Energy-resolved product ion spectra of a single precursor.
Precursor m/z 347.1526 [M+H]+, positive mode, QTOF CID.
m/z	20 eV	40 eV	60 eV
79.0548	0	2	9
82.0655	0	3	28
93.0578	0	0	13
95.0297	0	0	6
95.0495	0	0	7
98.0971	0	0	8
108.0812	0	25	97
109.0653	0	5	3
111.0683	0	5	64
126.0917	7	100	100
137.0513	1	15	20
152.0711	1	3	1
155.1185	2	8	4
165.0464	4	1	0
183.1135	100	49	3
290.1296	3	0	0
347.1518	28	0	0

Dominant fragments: 137.0513 C7H6FN2+, 126.0917 C7H12NO+, 108.0812 C7H10N+, 82.0655 C5H8N+
Empirical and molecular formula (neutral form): C17H19FN4O3
Give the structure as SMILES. C1(=O)NCC2(CCOCC2)C1NCc1nc(-c2ccccc2F)no1
